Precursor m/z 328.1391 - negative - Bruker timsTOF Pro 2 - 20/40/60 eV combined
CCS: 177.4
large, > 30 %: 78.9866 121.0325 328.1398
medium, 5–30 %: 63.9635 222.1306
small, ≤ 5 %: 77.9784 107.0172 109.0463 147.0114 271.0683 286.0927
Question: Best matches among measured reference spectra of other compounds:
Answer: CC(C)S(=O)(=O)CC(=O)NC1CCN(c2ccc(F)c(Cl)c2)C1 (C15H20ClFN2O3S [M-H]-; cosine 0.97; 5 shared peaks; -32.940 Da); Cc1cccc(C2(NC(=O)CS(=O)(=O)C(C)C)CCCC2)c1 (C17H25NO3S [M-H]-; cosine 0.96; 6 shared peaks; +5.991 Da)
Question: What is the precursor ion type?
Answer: [M-H]-
Question: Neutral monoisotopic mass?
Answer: 329.1461
Question: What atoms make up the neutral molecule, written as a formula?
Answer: C16H24FNO3S
Question: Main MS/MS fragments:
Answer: 286.0927 C13H17FNO3S-, 222.1306 C13H17FNO-, 121.0325 C4H9O2S-, 78.9866 CH3O2S-, 63.9635 O2S-
Question: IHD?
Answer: 5
Question: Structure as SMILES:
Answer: CC(C)S(=O)(=O)CC(=O)NC(c1cccc(F)c1)C(C)(C)C
